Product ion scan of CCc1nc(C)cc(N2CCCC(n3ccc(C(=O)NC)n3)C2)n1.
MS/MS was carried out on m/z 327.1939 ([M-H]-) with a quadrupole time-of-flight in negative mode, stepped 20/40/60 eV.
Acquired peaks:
```
	Masse 64.007 Int. 0.03
	Masse 67.031 Int. 0.56
	Masse 124.051 Int. 1.00
	Masse 136.087 Int. 0.65
	Masse 327.193 Int. 0.08
```
